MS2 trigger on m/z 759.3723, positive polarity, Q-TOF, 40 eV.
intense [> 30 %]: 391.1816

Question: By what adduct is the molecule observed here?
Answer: [2M+Na]+
Question: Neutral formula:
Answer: C19H26F2N2O3
